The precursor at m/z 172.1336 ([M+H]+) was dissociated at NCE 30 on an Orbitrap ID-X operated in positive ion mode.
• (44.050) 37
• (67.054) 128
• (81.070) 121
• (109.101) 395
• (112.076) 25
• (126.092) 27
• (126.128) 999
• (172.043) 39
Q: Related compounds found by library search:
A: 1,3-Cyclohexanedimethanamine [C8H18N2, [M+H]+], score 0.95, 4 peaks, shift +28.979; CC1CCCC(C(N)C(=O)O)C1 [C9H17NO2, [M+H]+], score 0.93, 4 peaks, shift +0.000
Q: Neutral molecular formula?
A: C9H17NO2
Q: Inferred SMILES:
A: CC(N)(C(=O)O)C1CCCCC1
Q: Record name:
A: 2-amino-2-cyclohexylpropanoic acid
